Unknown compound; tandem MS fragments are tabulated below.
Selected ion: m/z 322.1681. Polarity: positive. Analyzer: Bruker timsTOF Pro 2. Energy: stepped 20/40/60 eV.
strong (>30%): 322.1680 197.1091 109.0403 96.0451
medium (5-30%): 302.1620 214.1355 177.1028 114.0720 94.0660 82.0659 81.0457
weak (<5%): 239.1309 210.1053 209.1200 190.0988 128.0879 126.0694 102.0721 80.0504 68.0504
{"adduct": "[M+H]+", "precursor_ion": "C15H21FN5O2+", "formula": "C15H20FN5O2", "rdbe": "8", "smiles": "Cc1cc(CN2CC(F)CC2CNC(=O)c2c[nH]c(C)n2)on1"}
